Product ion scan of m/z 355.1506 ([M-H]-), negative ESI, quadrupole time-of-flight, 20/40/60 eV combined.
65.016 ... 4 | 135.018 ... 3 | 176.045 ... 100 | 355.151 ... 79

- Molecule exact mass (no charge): 356.1572
- Formulas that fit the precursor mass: C15H19F3N6O (+1.8 ppm), C12H21ClN10O (-2.7 ppm), C19H23F3O3 (-5.8 ppm), C12H28N4O4S2 (+7.5 ppm), C15H33O3PS2 (-8.4 ppm); 69 CHNOPSFCl formulas within 10 ppm
- Candidate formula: C15H19F3N6O
- Neutral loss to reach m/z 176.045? C9H13N3O
- Give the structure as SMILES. Cc1nc(NCC2CC(c3nncn3C)CC2O)cc(C(F)(F)F)n1
